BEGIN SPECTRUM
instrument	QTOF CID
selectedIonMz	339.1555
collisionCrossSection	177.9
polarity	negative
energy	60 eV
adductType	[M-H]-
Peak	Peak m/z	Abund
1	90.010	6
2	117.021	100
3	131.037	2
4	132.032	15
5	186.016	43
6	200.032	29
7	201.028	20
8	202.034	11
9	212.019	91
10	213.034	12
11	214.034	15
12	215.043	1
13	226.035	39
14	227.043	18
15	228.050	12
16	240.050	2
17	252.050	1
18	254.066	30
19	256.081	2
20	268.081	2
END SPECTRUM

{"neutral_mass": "340.1623", "formula": "C15H19F3N6", "rdbe": "8", "groups": "tertiary amine, pyrrolidine, imidazole, pyrimidine, trifluoromethyl", "smiles": "FC(F)(F)c1nc(N2CCCC2CN2CCCC2)c2nc[nH]c2n1"}
